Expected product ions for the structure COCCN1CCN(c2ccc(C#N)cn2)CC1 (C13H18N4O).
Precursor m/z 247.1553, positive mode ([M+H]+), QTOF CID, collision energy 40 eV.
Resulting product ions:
- Abundant, > 30 %: 103.0297, 146.0718, 172.0877
- Less abundant, 5–30 %: 119.0610, 120.0569, 130.0404, 144.0568, 156.0560, 157.0640
- Low abundance, ≤ 5 %: 76.0187, 102.0918, 121.0409, 129.0450, 132.0559, 170.0718, 171.0675
Ion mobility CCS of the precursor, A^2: 162.8
